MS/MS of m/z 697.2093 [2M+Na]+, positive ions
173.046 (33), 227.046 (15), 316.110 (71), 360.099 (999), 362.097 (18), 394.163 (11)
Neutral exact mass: 337.1096. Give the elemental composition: C15H19N3O4S. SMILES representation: CC(C)Cn1cnc(S(=O)(=O)N(C)c2ccccc2C(=O)O)c1. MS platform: Bruker timsTOF Pro 2. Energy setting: 40 eV. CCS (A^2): 255.4.
